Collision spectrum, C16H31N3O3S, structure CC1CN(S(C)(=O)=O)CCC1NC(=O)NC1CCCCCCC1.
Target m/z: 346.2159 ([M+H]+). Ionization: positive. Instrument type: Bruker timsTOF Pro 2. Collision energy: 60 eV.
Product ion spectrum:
strong (>30%): 98.097 [C6H12N+]
medium (5-30%): 69.070 [C5H9+] 70.065 [C4H8N+] 82.065 [C5H8N+] 96.081 [C6H10N+] 176.074 [C7H14NO2S+]
CCS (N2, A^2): 183.0
